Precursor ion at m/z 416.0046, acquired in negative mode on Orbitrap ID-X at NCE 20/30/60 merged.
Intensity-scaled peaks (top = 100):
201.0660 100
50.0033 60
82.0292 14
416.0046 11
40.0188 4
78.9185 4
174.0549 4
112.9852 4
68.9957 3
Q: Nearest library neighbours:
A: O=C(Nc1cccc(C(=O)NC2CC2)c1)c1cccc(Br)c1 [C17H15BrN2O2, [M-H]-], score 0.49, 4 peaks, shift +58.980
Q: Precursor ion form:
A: [M-H]-
Q: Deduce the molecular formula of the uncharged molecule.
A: C18H13BrFN3O3
Q: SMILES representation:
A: COc1cc(=O)n(-c2ccccc2)nc1C(=O)Nc1ccc(Br)cc1F
